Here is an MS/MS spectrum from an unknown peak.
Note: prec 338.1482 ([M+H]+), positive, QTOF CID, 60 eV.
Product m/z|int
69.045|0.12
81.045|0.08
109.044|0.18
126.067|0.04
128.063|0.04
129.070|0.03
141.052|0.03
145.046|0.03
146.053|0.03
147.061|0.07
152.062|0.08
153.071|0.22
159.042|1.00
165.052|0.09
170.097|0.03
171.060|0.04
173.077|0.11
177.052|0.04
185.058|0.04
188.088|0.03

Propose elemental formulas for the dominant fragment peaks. 159.042 C8H6F3+, 109.044 C7H6F+, 69.045 C3H5N2+
Fragment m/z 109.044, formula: C7H6F+
Neutral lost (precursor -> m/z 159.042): C9H13N3O
Provide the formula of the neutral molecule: C17H18F3N3O
Anyone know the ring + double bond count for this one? 9
functional_groups: amide, benzene ring, imidazole, trifluoromethyl
Propose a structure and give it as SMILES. C1CC(NC(=O)Cn2ccnc2)C(c2ccccc2C(F)(F)F)C1
